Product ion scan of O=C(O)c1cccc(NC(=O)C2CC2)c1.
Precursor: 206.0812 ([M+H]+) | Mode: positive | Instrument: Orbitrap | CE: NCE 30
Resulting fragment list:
188.0704 100 C11H10NO2+
69.0331 72 C4H5O+
164.0340 29 C8H6NO3+
94.0648 24 C6H8N+
136.0390 23 C7H6NO2+
138.0547 20 C7H8NO2+
120.0441 15 C7H6NO+
178.0861 11 C10H12NO2+
160.0754 10 C10H10NO+
41.0384 5 C3H5+
206.0809 4 C11H12NO3+
92.0491 4 C6H6N+
